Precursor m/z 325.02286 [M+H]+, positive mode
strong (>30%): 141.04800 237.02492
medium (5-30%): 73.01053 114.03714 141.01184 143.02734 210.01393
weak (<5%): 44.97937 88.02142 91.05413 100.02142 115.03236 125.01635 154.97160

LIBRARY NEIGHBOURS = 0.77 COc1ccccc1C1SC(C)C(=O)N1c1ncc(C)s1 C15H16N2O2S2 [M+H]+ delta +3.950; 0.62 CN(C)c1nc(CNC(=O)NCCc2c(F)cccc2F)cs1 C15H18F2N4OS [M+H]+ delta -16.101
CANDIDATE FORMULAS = C7H12F3N2O5PS (-0.2 ppm), C14H13ClN2OS2 (-0.6 ppm), C9H8ClF3N6S (-4.9 ppm); 58 CHNOPSFCl formulas within 5 ppm
FORMULA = C14H13ClN2OS2
FRAGMENTS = 237.02492 C11H10ClN2S+, 210.01393 C10H9ClNS+, 143.02734 C5H7N2OS+, 141.04800 C6H9N2S+, 73.01053 C3H5S+
SMILES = Cc1cnc(N2C(=O)C(C)SC2c2ccc(Cl)cc2)s1
INSTRUMENT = Orbitrap ID-X
COLLISION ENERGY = NCE 60%
